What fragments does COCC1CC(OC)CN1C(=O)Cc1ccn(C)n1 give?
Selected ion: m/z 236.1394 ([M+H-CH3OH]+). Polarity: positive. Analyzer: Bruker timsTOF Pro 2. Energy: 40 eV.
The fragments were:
67.0427 <3>(C4H5N+) 68.0502 <3>(C4H6N+)
80.0495 <5>(C5H6N+) 82.0653 <33>(C5H8N+)
95.0606 <100>(C5H7N2+) 114.0899 <5>(C6H12NO+)
120.0564 <4>(C6H6N3+) 123.0540 <17>(C6H7N2O+)
236.1393 <2>(C12H18N3O2+)
CCS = 148.4
